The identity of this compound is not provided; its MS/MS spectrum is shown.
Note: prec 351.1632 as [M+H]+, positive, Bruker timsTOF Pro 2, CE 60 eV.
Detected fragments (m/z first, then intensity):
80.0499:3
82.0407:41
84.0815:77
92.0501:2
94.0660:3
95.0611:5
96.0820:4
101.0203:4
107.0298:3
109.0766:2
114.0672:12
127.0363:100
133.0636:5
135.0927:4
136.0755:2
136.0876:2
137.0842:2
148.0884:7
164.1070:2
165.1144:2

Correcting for [M+H]+, the parent compound comes out at 351.1632 - 1.0073 = 350.1559 Da.
Q: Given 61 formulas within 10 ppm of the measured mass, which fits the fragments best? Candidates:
C17H20F2N4O2 +1.4 ppm, 100%
C14H21F3N4O3 -1.9 ppm, 100%
C15H25F2N2O3P -3.3 ppm, 100%
C10H17F3N10O +5.8 ppm, 100%
Both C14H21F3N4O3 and C17H20F2N4O2 rationalize the MS/MS pattern to the same extent, and the correct formula is C17H20F2N4O2 (+1.4 ppm, RDBE 9).
Which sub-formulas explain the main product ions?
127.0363 C7H5F2+, loss of C10H16N4O2
114.0672 C4H8N3O+, loss of C13H13F2NO
96.0820 C6H10N+, loss of C11H11F2N3O2
84.0815 C5H10N+, loss of C12H11F2N3O2; tetrahydropyridinium (piperidine type)
Candidate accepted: COCc1n[nH]c(C2CCCCN2C(=O)Cc2ccc(F)cc2F)n1, C17H20F2N4O2.
Exact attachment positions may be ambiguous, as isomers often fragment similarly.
